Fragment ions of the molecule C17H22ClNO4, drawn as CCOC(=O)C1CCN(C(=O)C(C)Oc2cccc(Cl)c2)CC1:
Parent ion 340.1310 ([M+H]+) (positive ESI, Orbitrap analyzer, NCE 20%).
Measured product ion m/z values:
masses <- c(155.0257, 156.1017, 158.1174, 184.1332, 212.1283, 213.1360, 266.0944, 340.1307)
heights <- c(0.18, 0.38, 0.24, 0.21, 0.12, 0.10, 0.07, 1.00)
annotation <- c("C8H8ClO+", "C8H14NO2+", "C8H16NO2+", "C10H18NO2+", "C11H18NO3+", "C11H19NO3+", "C14H17ClNO2+", "C17H23ClNO4+")
